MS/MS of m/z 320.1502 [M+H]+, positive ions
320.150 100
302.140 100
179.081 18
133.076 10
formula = C18H17N5O
precursor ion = C18H18N5O+
smiles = C1CCc2c(ncnc2C(=O)Nc2cccc(-c3ccn[nH]3)c2)C1
instrument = Orbitrap ID-X
collision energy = 20% (normalized)
